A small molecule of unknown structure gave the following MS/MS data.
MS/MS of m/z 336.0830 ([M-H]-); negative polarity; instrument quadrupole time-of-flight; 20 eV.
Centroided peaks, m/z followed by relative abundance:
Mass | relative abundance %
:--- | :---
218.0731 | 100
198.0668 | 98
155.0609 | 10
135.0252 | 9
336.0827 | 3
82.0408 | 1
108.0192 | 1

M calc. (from [M-H]-): 336.0830 + 1.0073 = 337.0903 Da
84 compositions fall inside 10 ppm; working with C15H16FN3O3S (+1.9 ppm; RDBE 9).
Peak-by-peak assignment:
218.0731 C11H9FN3O-, loss of C4H6O2S
198.0668 C11H8N3O-, loss of C4H7FO2S
135.0252 C8H4FO-, loss of C7H11N3O2S
Fragment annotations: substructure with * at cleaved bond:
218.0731 *n1nccc1NC(=O)Cc1ccccc1F
198.0668 *c1ccccc1CC(=O)Nc1ccnn1*
135.0252 *C(=O)Cc1ccccc1F
Final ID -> c1(F)ccccc1CC(=O)Nc1ccnn1C1CCS(=O)(=O)C1 | C15H16FN3O3S
